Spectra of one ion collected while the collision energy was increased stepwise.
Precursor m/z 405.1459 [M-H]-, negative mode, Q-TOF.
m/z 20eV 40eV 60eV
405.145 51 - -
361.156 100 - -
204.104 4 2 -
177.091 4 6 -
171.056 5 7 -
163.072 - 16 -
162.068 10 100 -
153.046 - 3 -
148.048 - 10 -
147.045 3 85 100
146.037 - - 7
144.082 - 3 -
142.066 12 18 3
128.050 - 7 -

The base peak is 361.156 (C22H21N2O3-) when the collision energy is low and 147.045 (C9H7O2-) when it is high.
What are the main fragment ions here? 361.156 C22H21N2O3-; 162.068 C10H10O2-; 147.045 C9H7O2-; 142.066 C10H8N-. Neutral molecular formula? C23H22N2O5. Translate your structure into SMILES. COc1cc2c(cc1OC)C(CC(=O)O)N(C(=O)c1ccc3ccccc3n1)CC2.
